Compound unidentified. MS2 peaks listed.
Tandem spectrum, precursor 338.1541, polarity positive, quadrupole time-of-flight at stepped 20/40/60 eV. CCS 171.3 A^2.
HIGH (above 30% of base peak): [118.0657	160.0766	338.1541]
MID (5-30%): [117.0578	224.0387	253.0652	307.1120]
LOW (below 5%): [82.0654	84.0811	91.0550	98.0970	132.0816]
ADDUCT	[M+H]+
FORMULA	C16H23N3O3S
SMILES	CNCC1CCCN1S(=O)(=O)c1ccc2c(c1)N(C(C)=O)CC2
NAME	1-[6-({2-[(methylamino)methyl]pyrrolidin-1-yl}sulfonyl)-2,3-dihydro-1H-indol-1-yl]ethan-1-one
